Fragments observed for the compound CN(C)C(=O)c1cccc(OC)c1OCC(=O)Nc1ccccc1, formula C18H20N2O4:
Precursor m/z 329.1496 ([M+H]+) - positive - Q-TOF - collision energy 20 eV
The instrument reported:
106.066  3 | 151.040  34 | 208.097  54 | 236.092  13 | 256.097  96 | 284.092  100 | 311.139  4 | 329.150  49
CCS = 178.3
